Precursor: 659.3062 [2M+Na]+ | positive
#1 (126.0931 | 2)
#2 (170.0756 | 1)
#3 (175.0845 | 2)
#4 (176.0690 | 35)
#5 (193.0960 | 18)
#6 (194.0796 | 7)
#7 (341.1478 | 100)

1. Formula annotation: C17H22N2O4
2. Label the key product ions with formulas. 341.1478 C17H22N2NaO4+, 194.0796 C8H13NNaO3+, 193.0960 C10H13N2O2+, 176.0690 C8H11NNaO2+
3. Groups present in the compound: carboxylic acid, amide, lactam, benzene ring
4. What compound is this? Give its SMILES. O=C(O)CC(NC(=O)CN1CCCCCC1=O)c1ccccc1
5. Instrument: Bruker timsTOF Pro 2
6. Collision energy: 60 eV
7. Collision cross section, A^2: 257.3
